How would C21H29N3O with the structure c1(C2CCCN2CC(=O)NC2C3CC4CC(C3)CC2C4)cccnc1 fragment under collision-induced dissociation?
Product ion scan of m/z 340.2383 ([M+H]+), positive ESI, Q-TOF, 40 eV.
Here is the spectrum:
79.0552/0.033(C6H7+) 93.0706/0.076(C7H9+) 107.0862/0.076(C8H11+) 117.0577/0.029(C8H7N+) 130.0660/0.093(C9H8N+) 132.0818/0.175(C9H10N+) 135.1176/0.989(C10H15+) 161.1079/1.000(C10H13N2+) 261.1967/0.035(C16H25N2O+) 340.2393/0.079(C21H30N3O+)
Ion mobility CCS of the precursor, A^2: 188.6
